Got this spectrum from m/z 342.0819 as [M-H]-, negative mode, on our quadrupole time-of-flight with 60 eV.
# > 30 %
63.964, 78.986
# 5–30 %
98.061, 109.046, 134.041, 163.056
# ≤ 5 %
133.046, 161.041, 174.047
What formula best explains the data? C15H18FNO5S. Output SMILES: CS(=O)(=O)Cc1ccc(F)cc1CNC(=O)C1(C(=O)O)CCC1.
